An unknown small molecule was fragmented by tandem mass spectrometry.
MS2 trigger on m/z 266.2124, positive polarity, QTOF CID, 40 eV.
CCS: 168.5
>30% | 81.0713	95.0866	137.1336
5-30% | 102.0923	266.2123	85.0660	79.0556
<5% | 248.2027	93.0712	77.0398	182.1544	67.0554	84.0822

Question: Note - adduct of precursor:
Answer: [M+H]+
Question: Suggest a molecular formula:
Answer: C16H27NO2
Question: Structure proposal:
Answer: O=C(NC1CCCOC1)C1CCC2CCCCC2C1
